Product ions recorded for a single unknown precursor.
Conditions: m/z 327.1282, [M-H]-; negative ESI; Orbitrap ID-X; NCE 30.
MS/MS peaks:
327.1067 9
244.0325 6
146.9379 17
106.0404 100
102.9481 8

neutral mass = 328.1358
precursor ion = C17H19N4OS-
fragments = 106.0404 C5H4N3-
formula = C17H20N4OS
groups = amide; thiophene; imidazole; pyrazole
smiles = O=C(NCCn1ccn2nccc12)C1(c2cccs2)CCCC1
